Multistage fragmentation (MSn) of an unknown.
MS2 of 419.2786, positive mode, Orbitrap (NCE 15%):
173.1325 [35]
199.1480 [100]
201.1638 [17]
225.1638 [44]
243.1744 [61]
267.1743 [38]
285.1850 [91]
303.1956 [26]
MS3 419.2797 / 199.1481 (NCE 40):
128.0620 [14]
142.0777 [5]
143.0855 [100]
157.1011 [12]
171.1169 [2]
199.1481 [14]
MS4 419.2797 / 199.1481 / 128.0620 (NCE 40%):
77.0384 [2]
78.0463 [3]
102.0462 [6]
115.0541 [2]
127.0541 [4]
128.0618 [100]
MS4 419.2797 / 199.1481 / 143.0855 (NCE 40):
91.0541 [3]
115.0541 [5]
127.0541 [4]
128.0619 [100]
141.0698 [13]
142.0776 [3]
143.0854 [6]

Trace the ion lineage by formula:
C25H39O5+, minus C10H20O5 gives C15H19+, minus C5H11 gives C10H8+
C25H39O5+, minus C10H20O5 gives C15H19+, minus C4H8 gives C11H11+
Ion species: [M+H]+. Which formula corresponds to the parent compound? C25H38O5. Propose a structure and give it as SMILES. CCC(C)(C)C(=O)OC1CC(C)C=C2C=CC(C)C(CCC3CC(O)CC(=O)O3)C21. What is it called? simvastatin. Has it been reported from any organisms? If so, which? Neosartorya udagawae, Aspergillus udagawae.
